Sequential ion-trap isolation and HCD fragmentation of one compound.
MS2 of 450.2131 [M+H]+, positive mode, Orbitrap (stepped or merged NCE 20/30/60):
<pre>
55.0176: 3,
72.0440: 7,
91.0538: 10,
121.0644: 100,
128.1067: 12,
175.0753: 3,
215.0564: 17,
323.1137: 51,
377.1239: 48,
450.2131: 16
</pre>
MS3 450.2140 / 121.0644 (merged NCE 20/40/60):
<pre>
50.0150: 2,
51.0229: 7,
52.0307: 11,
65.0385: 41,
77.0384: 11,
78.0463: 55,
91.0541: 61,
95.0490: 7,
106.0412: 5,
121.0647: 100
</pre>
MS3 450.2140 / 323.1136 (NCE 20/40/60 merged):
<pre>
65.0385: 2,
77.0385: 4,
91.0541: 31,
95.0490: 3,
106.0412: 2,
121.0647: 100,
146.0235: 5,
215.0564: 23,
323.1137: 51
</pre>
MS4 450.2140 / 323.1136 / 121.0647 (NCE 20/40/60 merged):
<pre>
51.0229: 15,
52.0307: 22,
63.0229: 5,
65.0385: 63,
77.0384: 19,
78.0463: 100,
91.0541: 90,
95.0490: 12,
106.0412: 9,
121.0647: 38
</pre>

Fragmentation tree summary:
C24H28N5O4+, minus C16H19N5O3 gives C8H9O+
C24H28N5O4+, minus C7H13NO gives C17H15N4O3+, minus C9H6N4O2 gives C8H9O+
What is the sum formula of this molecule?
C24H27N5O4
Best-matching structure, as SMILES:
O=c1n(Cc2cccc(OC)c2)nc2n(CCC(=O)NC(C)CC)c(=O)c3ccccc3n12
